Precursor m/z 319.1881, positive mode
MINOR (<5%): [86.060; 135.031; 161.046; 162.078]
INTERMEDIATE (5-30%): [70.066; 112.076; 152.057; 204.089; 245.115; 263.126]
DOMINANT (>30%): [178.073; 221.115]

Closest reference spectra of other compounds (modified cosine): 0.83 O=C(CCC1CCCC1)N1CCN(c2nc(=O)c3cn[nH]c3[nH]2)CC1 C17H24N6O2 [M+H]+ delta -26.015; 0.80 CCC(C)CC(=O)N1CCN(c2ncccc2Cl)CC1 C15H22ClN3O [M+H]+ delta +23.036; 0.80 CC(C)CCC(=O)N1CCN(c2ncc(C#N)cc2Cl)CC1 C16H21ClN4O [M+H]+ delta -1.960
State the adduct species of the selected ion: [M+H]+
Theoretical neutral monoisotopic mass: 318.1804
Candidate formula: C15H22N6O2
What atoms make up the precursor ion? C15H23N6O2+
Tentative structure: CC(=O)N1CCN(c2nc3c(cnn3C(C)(C)C)c(=O)[nH]2)CC1
Instrument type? Bruker timsTOF Pro 2
Which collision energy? 40 eV
CCS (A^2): 180.8
